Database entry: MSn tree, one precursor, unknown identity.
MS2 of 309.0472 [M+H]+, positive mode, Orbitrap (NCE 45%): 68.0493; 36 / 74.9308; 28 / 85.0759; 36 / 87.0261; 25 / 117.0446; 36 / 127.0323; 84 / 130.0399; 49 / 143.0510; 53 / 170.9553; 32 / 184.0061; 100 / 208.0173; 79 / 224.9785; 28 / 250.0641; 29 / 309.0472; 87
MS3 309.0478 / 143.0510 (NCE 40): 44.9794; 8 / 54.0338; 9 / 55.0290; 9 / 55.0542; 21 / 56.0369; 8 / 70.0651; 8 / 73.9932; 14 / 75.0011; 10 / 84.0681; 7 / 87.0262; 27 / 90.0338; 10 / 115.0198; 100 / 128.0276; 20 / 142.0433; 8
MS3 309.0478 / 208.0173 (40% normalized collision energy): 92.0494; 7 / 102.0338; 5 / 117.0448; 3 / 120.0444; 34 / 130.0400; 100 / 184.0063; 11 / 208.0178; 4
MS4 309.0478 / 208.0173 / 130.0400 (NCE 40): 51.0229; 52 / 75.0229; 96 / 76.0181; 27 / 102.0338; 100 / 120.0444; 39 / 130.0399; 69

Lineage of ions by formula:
C12H13N4O2S2+, minus C7H4NO2S gives C5H9N3S+
- Neutral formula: C12H12N4O2S2
- Assigned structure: CCCc1nnc(NC2=NS(=O)(=O)c3ccccc32)s1
